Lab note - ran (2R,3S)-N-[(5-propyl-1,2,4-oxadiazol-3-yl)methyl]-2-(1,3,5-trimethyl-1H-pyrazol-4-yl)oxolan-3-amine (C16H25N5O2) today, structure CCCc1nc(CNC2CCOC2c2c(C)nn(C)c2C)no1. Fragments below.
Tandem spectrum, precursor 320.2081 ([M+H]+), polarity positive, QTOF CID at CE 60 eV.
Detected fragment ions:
- 84.0561/5 (C3H6N3+)
- 94.0654/4 (C6H8N+)
- 98.0600/5 (C5H8NO+)
- 108.0810/4 (C7H10N+)
- 109.0769/7 (C6H9N2+)
- 111.0921/27 (C6H11N2+)
- 123.0920/100 (C7H11N2+)
- 133.0762/5 (C8H9N2+)
- 135.0920/8 (C8H11N2+)
- 137.1079/9 (C8H13N2+)
- 147.0922/9 (C9H11N2+)
- 148.0893/6 (C8H10N3+)
- 149.1078/5 (C9H13N2+)
- 162.1034/14 (C9H12N3+)
- 174.1033/10 (C10H12N3+)
- 192.1141/4 (C10H14N3O+)
